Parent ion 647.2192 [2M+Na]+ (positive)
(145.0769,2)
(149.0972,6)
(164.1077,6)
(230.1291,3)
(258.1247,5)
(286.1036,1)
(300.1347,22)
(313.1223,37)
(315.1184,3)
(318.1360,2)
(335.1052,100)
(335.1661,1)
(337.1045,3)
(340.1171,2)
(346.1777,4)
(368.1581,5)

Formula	C14H20N2O4S
Fragments	164.1077 C10H14NO+; 149.0972 C10H13O+
Smiles	S(=O)(=O)(CC)NCC(=O)N1CC(C)Oc2cc(C)ccc21
Instrument	Bruker timsTOF Pro 2
Collision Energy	20/40/60 eV combined
Ccs	234.5
